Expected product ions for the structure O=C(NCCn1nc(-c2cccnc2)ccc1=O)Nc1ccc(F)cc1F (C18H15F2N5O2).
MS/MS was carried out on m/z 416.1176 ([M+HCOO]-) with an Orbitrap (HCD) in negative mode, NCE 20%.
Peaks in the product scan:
strong (> 30 %): 41.9980 [CNO-] 128.0310 171.0367 172.0508 [C9H6N3O-] 370.1112 [C18H14F2N5O2-]
medium (5–30 %): 44.9976 197.0520
